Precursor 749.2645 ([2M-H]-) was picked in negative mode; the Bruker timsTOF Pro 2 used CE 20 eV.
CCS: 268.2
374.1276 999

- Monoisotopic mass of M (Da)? 375.1350
- So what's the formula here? C19H22ClN3O3
- What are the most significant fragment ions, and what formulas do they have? 374.1276 C19H21ClN3O3-
